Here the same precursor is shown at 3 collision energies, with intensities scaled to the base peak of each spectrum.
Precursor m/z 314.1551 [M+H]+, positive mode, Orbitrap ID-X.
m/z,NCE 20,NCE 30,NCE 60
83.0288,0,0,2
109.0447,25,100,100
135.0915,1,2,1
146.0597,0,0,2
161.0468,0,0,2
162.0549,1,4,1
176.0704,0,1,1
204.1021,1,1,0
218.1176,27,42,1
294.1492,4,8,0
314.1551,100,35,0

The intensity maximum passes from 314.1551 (C19H21FNO2+) at low energy to 109.0447 (C7H6F+) at high energy.
{"formula": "C19H20FNO2", "smiles": "CCCOc1cccc2c1CCN(Cc1ccc(F)cc1)C2=O"}
